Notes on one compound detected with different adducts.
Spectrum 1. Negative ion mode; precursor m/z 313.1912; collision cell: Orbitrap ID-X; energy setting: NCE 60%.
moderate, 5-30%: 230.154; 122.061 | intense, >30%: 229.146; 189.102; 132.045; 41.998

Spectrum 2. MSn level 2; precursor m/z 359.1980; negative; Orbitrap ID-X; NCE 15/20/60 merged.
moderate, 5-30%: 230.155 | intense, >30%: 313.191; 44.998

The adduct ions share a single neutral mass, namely 314.1985 from 313.1912 as [M-H]-; 314.1998 from 359.1980 as [M+HCOO]-.
formula: C19H26N2O2
fragments: from the [M+HCOO]- precursor, 313.191 C19H25N2O2-; 230.155 C15H20NO-
smiles: O=C(CCC1CCCC1)Nc1ccc(CC(=O)NC2CC2)cc1
